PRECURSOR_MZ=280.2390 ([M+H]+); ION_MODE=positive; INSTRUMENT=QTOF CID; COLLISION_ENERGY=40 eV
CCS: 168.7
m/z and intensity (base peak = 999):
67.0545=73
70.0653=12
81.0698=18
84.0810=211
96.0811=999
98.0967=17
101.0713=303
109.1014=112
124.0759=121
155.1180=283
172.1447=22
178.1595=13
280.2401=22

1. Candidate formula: C16H29N3O
2. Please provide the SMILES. CNC(=O)CN1CCC(NC2CCC3CCC2C3)CC1
3. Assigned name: 2-[4-({bicyclo[3.2.1]octan-2-yl}amino)piperidin-1-yl]-N-methylacetamide
